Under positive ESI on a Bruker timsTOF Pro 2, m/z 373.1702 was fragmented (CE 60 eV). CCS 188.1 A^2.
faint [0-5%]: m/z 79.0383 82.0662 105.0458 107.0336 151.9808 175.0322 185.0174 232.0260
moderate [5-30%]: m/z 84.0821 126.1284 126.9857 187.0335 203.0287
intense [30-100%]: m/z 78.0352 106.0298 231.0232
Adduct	[M+H]+
Formula	C19H24N4O2S
Smiles	CC(C)N1CCC(NC(=O)c2sccc2NC(=O)c2ccncc2)CC1
